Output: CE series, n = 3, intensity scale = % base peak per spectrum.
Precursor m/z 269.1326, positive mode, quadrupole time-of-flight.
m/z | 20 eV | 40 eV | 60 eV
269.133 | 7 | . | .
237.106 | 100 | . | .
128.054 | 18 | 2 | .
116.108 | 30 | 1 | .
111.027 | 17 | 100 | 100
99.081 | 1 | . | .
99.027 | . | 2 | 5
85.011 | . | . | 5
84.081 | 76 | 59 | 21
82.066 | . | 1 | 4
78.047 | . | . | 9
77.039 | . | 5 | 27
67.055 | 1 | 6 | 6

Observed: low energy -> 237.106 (C12H17N2OS+) base peak; high energy -> 111.027 (C6H7S+) base peak.
1. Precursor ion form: [M+H]+
2. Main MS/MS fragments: 237.106 C12H17N2OS+, 128.054 C6H10NS+, 116.108 C6H14NO+, 111.027 C6H7S+, 84.081 C5H10N+
3. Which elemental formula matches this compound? C13H20N2O2S
4. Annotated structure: COC1(CNC(=O)NCCc2ccsc2)CCC1
